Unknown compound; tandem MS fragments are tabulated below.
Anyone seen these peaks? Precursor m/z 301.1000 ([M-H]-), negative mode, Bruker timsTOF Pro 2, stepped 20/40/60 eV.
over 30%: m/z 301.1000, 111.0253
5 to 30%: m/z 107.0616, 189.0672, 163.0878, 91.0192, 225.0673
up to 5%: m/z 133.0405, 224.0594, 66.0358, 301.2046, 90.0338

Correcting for [M-H]-, the parent compound comes out at 301.1000 + 1.0073 = 302.1073 Da.
How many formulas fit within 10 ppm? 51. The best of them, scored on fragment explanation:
C16H15FN2O3 +2.0 ppm, 100%
C12H14N8S +3.5 ppm, 100%
C19H14N2O2 +5.8 ppm, 100%
No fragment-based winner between C16H15FN2O3 and C12H14N8S; C16H15FN2O3 is assigned (+2.0 ppm, RDBE 10).
Key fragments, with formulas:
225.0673 C13H9N2O2-, loss of C3H5FO
189.0672 C10H9N2O2-, loss of C6H5FO
163.0878 C9H11N2O-, loss of C7H3FO2
111.0253 C6H4FO-, loss of C10H10N2O2
107.0616 C6H7N2-, loss of C10H7FO3
91.0192 C6H3O-, loss of C10H11FN2O2
Fragment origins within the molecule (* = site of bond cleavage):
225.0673 *Nc1cccc(NC(=O)c2ccc(O)cc2*)c1
189.0672 *C(=O)Nc1cccc(NC(=O)CC)c1
163.0878 *Nc1cccc(NC(=O)CC)c1
111.0253 *c1ccc(O)cc1F
Compound: CCC(=O)Nc1cccc(NC(=O)c2ccc(O)cc2F)c1; Formula: C16H15FN2O3
